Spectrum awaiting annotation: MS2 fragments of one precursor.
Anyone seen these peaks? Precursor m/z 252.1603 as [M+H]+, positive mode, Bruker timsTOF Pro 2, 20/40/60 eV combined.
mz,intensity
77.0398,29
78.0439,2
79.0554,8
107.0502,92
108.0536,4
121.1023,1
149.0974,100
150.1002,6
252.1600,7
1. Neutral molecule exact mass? 251.1521
2. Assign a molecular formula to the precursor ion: C14H22NO3+
3. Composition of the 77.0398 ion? C6H5+
4. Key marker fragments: 77.0398 = phenyl
5. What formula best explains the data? C14H21NO3
6. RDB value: 5
7. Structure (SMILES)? CC(C)Oc1cccc(CN(C)C(C)C(=O)O)c1
